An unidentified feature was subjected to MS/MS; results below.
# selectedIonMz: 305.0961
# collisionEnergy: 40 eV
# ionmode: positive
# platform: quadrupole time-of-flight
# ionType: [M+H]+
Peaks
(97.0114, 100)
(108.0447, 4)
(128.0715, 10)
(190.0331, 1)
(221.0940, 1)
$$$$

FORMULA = C15H16N2O3S
NAME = 1-{1-[(thiophen-2-yl)methyl]-1H-pyrrole-2-carbonyl}pyrrolidine-3-carboxylic acid
SMILES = O=C(O)C1CCN(C(=O)c2cccn2Cc2cccs2)C1
